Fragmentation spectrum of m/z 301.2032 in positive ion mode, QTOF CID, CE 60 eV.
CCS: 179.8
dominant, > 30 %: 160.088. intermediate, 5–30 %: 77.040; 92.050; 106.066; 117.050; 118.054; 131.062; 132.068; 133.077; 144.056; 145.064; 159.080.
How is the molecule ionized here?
[M+H]+
Can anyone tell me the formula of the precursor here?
C17H25N4O+
What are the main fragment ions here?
160.088 C9H10N3+, 144.056 C8H6N3+, 131.062 C8H7N2+
From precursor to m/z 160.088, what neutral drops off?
C8H15NO
Q: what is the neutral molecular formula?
C17H24N4O
DBE:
8
Anyone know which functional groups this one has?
tertiary amine; pyridine; morpholine; pyrazole
Structure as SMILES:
C1CCC1C1CN(Cc2cnc3c(c2)c(C)nn3C)CCO1
